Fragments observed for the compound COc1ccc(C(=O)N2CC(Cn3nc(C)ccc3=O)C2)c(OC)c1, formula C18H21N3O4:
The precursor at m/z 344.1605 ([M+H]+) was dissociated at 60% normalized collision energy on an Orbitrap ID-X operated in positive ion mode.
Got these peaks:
109.065; 3% / 111.055; 4% / 122.036; 6% / 123.055; 8% / 135.044; 2% / 165.055; 100% / 168.042; 2% / 181.097; 4%
